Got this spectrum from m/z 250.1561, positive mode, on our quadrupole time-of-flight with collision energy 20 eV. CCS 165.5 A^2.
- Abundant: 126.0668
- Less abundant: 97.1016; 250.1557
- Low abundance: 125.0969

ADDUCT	[M+H]+
FRAGMENTS	126.0668 C5H8N3O+, 125.0969 C8H13O+, 97.1016 C7H13+
FORMULA	C13H19N3O2
SMILES	C1(CC(=O)Nc2cc(C)[nH]c(=O)n2)CCCCC1
